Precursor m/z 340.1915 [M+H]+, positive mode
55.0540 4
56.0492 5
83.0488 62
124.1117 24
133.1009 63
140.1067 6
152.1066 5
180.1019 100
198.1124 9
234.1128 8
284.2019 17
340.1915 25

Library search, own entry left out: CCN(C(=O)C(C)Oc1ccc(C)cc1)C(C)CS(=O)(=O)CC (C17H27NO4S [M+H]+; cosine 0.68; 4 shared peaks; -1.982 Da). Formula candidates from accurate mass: C14H31ClN3O2P (-0.1 ppm), C16H28F3NOS (-0.4 ppm), C21H25NO3 (+2.3 ppm), C13H29N3O5S (+4.2 ppm), C16H26ClN5O (+4.8 ppm); 16 CHNOPSFCl formulas within 5 ppm. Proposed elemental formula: C21H25NO3. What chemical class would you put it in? Organoheterocyclic compounds > Quinolines and derivatives > Phenylquinolines. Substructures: ketone; benzene ring; pyridine. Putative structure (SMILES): O=c1c(-c2c(C)cc(C)cc2C)c(O)c2c(n1C)CC(C)(C)CC2=O. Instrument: Orbitrap ID-X. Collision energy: NCE 60%.
